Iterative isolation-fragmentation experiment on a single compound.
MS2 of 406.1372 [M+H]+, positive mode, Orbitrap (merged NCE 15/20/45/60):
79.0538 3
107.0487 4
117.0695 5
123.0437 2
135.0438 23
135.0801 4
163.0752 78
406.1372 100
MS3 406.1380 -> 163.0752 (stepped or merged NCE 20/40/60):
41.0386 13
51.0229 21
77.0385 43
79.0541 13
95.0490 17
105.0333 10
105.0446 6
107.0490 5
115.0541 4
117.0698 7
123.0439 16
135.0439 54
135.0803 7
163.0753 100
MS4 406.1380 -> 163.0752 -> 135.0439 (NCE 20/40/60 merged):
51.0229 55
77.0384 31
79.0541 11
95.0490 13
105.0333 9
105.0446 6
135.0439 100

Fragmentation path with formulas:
C20H19F3N3O3+ -(C10H8F3N3O)-> C10H11O2+ -(C2H4)-> C8H7O2+
Elemental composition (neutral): C20H18F3N3O3. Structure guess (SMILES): O1CCCOc2ccc(CNC(=O)Cn3c(C(F)(F)F)nc4ccccc43)cc21. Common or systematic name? N-[(3,4-DIHYDRO-2H-1,5-BENZODIOXEPIN-7-YL)METHYL]-2-[2-(TRIFLUOROMETHYL)-1H-1,3-BENZODIAZOL-1-YL]ACETAMIDE.
